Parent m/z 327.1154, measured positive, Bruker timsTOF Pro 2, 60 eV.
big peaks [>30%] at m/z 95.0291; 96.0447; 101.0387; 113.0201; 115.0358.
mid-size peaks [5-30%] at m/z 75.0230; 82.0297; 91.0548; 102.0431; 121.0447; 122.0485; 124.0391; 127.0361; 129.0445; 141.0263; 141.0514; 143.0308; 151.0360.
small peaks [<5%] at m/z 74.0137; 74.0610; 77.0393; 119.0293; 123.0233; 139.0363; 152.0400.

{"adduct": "[M+H]+", "formula": "C15H16F2N2O4", "smiles": "c1c(OCC(O)CNC(=O)Cc2cc(C)on2)ccc(F)c1F"}
